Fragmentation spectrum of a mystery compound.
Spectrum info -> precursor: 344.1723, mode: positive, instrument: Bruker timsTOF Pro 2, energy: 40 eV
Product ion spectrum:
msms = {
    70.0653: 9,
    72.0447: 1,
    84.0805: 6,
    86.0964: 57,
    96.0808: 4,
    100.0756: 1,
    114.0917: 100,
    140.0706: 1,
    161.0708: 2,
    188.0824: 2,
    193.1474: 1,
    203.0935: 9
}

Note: [M+H]+ assumed; M = 344.1723 - 1.0073 = 343.1650 Da.
Of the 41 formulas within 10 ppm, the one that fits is C17H21N5O3 (+1.7 ppm, RDBE 10).
Fragment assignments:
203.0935 C10H11N4O+, loss of C7H11NO2
114.0917 C6H12NO+, loss of C11H10N4O2
96.0808 C6H10N+, loss of C11H12N4O3
86.0964 C5H12N+, loss of C12H10N4O3
84.0805 C5H10N+, loss of C12H12N4O3
70.0653 C4H8N+, loss of C13H14N4O3
The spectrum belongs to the C17H21N5O3 compound CC1CN(C)CC(c2nc(-c3cccc(N4CCNC4=O)c3)no2)O1.
